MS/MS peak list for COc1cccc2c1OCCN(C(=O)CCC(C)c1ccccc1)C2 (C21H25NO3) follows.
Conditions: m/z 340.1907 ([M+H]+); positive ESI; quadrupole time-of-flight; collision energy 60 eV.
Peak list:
77.0392 19 C6H5+
91.0547 81 C7H7+
105.0340 11 C7H5O+
105.0704 33 C8H9+
127.0546 19 C10H7+
128.0624 100 C10H8+
137.0600 15 C8H9O2+
143.0859 23 C11H11+
CCS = 179.9
